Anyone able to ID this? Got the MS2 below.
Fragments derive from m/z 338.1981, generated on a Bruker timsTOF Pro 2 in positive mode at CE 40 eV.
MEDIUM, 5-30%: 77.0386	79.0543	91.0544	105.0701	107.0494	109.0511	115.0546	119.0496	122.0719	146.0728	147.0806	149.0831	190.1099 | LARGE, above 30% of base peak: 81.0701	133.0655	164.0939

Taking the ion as [M+H]+, the neutral mass is 338.1981 - 1.0073 = 337.1908 Da.
23 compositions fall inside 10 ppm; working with C19H23N5O (+1.7 ppm; RDBE 11).
What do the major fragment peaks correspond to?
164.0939 C7H10N5+, loss of C12H14O
133.0655 C9H9O+, loss of C10H15N5
107.0494 C7H7O+, loss of C12H17N5
105.0701 C8H9+, loss of C11H15N5O
91.0544 C7H7+, loss of C12H17N5O
81.0701 C6H9+, loss of C13H15N5O
79.0543 C6H7+, loss of C13H17N5O
Here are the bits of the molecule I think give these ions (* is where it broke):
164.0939 *N(C)c1cc(C)nc2ncnn12
107.0494 *C(*)Oc1ccccc1
81.0701 *C1CC(*)C1(C)C
79.0543 *c1ccccc1
The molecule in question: N-(2,2-dimethyl-3-phenoxycyclobutyl)-N,5-dimethyl-[1,2,4]triazolo[1,5-a]pyrimidin-7-amine (C19H23N5O), SMILES Cc1cc(N(C)C2CC(Oc3ccccc3)C2(C)C)n2ncnc2n1.
